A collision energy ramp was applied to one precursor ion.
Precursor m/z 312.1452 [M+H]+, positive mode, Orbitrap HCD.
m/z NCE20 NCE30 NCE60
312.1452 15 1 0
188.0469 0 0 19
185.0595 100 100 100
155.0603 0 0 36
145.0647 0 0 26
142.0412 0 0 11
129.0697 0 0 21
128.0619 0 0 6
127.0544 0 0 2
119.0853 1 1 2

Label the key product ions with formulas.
185.0595 C12H9O2+; 145.0647 C10H9O+; 142.0412 C10H6O+; 129.0697 C10H9+
Which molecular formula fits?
C16H17N5O2
SMILES:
CCCn1nnc(NC(=O)c2cc3ccccc3cc2OC)n1
